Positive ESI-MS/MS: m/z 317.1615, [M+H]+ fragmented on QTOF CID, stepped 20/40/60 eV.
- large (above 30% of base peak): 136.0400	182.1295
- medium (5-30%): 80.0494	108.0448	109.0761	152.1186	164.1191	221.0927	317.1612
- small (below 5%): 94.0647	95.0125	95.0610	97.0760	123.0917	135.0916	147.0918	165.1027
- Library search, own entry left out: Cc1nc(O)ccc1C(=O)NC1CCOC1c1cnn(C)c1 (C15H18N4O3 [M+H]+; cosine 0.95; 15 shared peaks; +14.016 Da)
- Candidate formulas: C16H20N4O3 (+2.2 ppm), C12H25FO8 (+2.8 ppm), C12H24F3N2O2P (+4.7 ppm), C11H26F2N4S2 (-7.8 ppm); 36 CHNOPSFCl formulas within 10 ppm
- Suggest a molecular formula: C16H20N4O3
- Canonical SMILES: Cc1nc(O)ccc1C(=O)NC1CCOC1c1cn(C)nc1C
